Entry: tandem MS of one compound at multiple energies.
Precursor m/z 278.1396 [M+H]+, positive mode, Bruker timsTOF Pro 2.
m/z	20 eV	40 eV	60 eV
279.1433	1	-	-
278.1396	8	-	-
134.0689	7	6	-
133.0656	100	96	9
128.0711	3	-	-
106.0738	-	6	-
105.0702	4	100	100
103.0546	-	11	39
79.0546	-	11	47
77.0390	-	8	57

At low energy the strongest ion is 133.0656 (C9H9O+), but at high energy 105.0702 (C8H9+) outgrows it.
Question: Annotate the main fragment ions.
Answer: 133.0656 C9H9O+, 105.0702 C8H9+, 103.0546 C8H7+, 79.0546 C6H7+, 77.0390 C6H5+
Question: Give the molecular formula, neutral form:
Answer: C15H19NO4
Question: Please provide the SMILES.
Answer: O=C(O)CC1CN(C(=O)c2cc(C)cc(C)c2)CCO1
Question: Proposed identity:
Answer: 2-[4-(3,5-dimethylbenzoyl)morpholin-2-yl]acetic acid
